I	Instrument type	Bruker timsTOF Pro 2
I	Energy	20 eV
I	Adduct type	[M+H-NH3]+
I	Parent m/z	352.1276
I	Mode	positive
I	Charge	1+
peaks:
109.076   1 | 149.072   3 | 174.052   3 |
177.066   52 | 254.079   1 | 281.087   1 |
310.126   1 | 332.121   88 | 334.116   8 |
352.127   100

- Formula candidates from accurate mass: C20H21FN4S (-0.6 ppm), C15H24F3N2O3P (-2.1 ppm), C17H19F3N4O2 (+2.3 ppm), C19H28O3S2 (-3.0 ppm), C13H15F3N10 (+9.6 ppm); 88 CHNOPSFCl formulas within 10 ppm
- Assigned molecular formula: C17H19F3N4O2
- What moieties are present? amide, primary amine, benzene ring, trifluoromethyl
- Annotation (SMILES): CCc1n[nH]c(=O)c(C(=O)Nc2cc(CN)cc(C(F)(F)F)c2)c1CC
